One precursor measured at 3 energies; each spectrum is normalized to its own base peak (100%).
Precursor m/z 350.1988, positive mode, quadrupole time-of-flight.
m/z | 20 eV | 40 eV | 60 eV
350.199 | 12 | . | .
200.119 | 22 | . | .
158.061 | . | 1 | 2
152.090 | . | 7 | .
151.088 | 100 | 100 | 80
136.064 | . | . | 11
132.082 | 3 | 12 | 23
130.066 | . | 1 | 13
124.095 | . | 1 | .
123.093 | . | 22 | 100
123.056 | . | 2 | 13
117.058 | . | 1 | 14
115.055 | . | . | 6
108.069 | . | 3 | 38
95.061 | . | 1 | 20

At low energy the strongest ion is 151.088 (C8H11N2O+), but at high energy 123.093 (C7H11N2+) outgrows it.
Which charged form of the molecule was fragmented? [M+H]+
Major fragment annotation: 200.119 C12H14N3+; 151.088 C8H11N2O+; 132.082 C9H10N+; 130.066 C9H8N+; 123.093 C7H11N2+; 123.056 C6H7N2O+; 117.058 C8H7N+; 108.069 C6H8N2+
Which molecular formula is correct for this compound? C20H23N5O
Q: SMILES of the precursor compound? c1ccn(C2Cc3ccccc3N(C(=O)Cc3cc(CC)nn3C)C2)n1
